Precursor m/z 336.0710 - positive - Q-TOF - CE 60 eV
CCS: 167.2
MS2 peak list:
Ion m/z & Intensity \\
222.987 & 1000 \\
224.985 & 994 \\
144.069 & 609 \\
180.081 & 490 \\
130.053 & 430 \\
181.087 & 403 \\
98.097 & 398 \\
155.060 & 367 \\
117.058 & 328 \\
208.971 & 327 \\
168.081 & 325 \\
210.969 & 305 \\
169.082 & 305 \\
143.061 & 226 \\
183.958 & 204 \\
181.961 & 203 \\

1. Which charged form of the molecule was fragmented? [M+H]+
2. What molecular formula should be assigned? C15H18BrN3O
3. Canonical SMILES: CC(=O)NCC1CCCN(c2ccc(Br)cc2C#N)C1
